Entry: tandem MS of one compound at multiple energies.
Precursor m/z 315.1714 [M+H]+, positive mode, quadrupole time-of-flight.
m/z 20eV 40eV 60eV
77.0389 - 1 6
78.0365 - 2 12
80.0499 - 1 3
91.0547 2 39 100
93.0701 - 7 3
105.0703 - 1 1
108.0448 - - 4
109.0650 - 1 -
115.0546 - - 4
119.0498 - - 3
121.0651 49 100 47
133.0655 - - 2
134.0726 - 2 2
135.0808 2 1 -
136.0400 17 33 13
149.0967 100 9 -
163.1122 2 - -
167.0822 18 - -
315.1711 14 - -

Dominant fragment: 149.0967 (C10H13O+) at low energy, 91.0547 (C7H7+) at high energy.
Annotate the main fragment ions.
167.0822 C8H11N2O2+, 149.0967 C10H13O+, 136.0400 C7H6NO2+, 121.0651 C8H9O+, 91.0547 C7H7+
Chemical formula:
C18H22N2O3
Elucidated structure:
COc1ncccc1C(=O)N(C)C(C)Cc1ccccc1OC
